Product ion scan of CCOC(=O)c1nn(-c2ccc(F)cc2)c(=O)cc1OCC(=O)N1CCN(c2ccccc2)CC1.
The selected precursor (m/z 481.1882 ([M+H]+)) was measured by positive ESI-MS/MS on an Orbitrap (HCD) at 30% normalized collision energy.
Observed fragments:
159.092 = 100 C10H11N2+; 201.102 = 23 C12H13N2O+; 407.152 = 23 C22H20FN4O3+; 173.108 = 15 C11H13N2+; 435.147 = 13 C23H20FN4O4+; 160.100 = 11 C10H12N2+; 161.107 = 5 C10H13N2+; 203.118 = 4 C12H15N2O+; 160.076 = 4 C10H10NO+; 247.052 = 2 C12H8FN2O3+; 481.189 = 2 C25H26FN4O5+
